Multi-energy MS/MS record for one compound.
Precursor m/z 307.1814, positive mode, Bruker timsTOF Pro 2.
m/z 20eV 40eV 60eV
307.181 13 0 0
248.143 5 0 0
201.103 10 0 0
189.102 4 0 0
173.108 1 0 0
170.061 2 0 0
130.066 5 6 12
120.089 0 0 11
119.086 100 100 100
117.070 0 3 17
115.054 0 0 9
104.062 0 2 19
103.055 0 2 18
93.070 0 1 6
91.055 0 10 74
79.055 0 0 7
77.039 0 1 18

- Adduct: [M+H]+
- Propose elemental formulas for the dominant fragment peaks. 201.103 C12H13N2O+, 130.066 C9H8N+, 119.086 C9H11+, 117.070 C9H9+, 104.062 C8H8+, 103.055 C8H7+, 91.055 C7H7+, 77.039 C6H5+
- Which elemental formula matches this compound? C20H22N2O
- Structure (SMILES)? C(c1ccc(C)cc1C)N(C)C(=O)Cc1c[nH]c2ccccc12
